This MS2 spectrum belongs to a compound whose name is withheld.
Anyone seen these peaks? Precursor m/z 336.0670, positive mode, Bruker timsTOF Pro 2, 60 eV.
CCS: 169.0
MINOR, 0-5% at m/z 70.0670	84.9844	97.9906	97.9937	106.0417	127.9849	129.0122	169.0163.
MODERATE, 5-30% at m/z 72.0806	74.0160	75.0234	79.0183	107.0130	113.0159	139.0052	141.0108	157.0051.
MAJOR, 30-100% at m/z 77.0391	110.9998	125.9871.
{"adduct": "[M+H]+", "formula": "C13H18ClNO5S", "groups": "carboxylic acid; methoxy; sulfonamide; benzene ring; aryl chloride", "smiles": "OC(=O)CC(C)N(CC)S(=O)(=O)c1ccc(OC)c(Cl)c1"}
